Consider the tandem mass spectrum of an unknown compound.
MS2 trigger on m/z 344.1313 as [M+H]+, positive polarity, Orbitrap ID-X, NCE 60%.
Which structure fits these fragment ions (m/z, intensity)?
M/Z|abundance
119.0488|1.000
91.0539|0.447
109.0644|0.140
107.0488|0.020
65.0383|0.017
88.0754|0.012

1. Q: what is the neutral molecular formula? C19H21NO3S
2. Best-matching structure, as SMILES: CCOC(=O)c1c(NC(=O)c2cccc(C)c2)sc2c1CCCC2
3. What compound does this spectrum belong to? ethyl 2-[(3-methylbenzoyl)amino]-4,5,6,7-tetrahydro-1-benzothiophene-3-carboxylate
